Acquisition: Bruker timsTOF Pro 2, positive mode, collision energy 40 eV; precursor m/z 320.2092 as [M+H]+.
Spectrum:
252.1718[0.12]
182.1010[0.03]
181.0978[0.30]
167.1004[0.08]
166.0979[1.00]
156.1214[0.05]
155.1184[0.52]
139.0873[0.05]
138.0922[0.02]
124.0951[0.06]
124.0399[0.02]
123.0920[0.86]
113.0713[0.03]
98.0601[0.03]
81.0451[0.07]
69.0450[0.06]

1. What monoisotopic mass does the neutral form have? 319.2008
2. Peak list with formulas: 252.1718 C13H22N3O2+; 181.0978 C9H13N2O2+; 166.0979 C8H12N3O+; 155.1184 C8H15N2O+; 123.0920 C7H11N2+
3. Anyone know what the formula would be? C16H25N5O2
4. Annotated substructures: lactam; urea; piperidine; pyrazole
5. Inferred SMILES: CC(CNC(=O)N1CCC2(CC1)CNC(=O)C2)Cn1cccn1
6. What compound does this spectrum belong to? N-[2-methyl-3-(1H-pyrazol-1-yl)propyl]-3-oxo-2,8-diazaspiro[4.5]decane-8-carboxamide
